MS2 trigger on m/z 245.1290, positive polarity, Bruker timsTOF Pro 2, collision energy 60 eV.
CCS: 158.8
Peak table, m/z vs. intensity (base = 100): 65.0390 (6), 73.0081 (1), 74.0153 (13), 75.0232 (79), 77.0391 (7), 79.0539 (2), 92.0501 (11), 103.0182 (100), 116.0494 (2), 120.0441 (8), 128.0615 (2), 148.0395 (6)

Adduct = [M+H]+
Formula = C14H16N2O2
Smiles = C=C1CCN(C(=O)c2ccc(C(N)=O)cc2)CC1
